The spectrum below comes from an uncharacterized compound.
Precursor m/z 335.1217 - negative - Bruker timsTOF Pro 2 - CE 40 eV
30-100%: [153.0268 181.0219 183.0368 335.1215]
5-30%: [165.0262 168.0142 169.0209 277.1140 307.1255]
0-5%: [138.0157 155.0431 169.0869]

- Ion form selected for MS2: [M-H]-
- MolecularFormula: C17H18F2N2O3
- Substance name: rac-6,7-difluoro-4-[(1R,2S)-2-(oxan-4-yl)cyclopropanecarbonyl]-1,2,3,4-tetrahydroquinoxalin-2-one
- Identify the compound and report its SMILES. O=C1CN(C(=O)C2CC2C2CCOCC2)c2cc(F)c(F)cc2N1
